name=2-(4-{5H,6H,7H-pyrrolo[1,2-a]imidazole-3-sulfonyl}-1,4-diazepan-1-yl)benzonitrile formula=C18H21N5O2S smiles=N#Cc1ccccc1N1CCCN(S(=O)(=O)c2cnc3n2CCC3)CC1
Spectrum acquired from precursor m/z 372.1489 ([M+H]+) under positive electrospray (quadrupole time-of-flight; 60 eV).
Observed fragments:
(68.0504,11), (95.0609,23), (107.0610,20), (117.0576,8), (123.0559,13), (129.0455,23), (130.0638,11), (131.0631,14),
(132.0791,8), (144.0699,16), (145.0763,21), (157.0761,13), (159.0924,100), (171.0229,14), (171.0922,9)
